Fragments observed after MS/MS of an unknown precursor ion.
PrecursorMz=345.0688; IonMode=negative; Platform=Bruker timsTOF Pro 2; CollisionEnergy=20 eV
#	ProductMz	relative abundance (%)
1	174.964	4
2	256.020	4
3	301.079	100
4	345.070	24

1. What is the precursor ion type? [M-H]-
2. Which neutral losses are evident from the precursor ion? CO2 (carbon dioxide) to 301.079
3. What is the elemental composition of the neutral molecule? C14H19ClN2O4S
4. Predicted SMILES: CN(C)C1CC(C(=O)O)CN(S(=O)(=O)c2cccc(Cl)c2)C1
